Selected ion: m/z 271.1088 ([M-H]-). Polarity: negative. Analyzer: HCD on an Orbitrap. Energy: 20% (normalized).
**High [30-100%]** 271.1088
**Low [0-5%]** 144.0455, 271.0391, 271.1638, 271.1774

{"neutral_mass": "272.1161", "candidate_formulas": "C15H16N2O3 (-0.1 ppm), C7H18ClFN6O2 (-1.1 ppm), C12H20ClF3O (+2.2 ppm), C7H20N4O5S (+2.3 ppm); 14 CHNOPSFCl formulas within 5 ppm", "formula": "C15H16N2O3"}
